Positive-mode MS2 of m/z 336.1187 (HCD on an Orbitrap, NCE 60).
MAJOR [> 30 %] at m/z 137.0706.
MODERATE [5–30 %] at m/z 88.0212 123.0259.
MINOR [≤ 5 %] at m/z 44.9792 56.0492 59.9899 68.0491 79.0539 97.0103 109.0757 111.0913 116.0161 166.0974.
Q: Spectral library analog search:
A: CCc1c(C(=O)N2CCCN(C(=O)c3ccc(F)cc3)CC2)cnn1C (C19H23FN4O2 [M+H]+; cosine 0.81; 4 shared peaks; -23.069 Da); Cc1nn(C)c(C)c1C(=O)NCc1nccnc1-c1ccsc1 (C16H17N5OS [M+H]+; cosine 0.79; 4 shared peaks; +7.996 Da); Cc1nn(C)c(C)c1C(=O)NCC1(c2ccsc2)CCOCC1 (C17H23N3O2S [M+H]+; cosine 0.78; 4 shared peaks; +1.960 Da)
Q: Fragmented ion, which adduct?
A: [M+H]+
Q: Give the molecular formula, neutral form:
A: C16H21N3OS2
Q: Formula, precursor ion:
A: C16H22N3OS2+
Q: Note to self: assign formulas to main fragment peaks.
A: 137.0706 C7H9N2O+, 123.0259 C7H7S+, 88.0212 C3H6NS+
Q: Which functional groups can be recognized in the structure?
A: amide, thioether, thiophene, pyrazole
Q: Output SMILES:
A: Cc1nn(C)c(C)c1C(=O)N1CCSC(c2cccs2)CC1
